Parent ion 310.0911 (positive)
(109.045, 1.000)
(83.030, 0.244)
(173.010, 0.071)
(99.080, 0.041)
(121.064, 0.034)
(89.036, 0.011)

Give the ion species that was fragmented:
[M+H]+
Formulas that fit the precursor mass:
C15H16FNO3S (+1.1 ppm), C15H14ClF2N3 (-2.0 ppm), C9H19Cl2F2N3O2 (+5.1 ppm), C7H12F5N5O3 (-7.1 ppm), C13H16ClN5S (+7.5 ppm); 48 CHNOPSFCl formulas within 10 ppm
Neutral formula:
C15H16FNO3S
Give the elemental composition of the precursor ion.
C15H17FNO3S+
Which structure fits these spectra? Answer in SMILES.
Cc1ccc(F)cc1S(=O)(=O)NCCOc1ccccc1
Identify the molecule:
5-fluoro-2-methyl-N-(2-phenoxyethyl)benzene-1-sulfonamide
Which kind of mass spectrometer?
Bruker timsTOF Pro 2
Collision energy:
40 eV
Collision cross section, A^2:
176.1
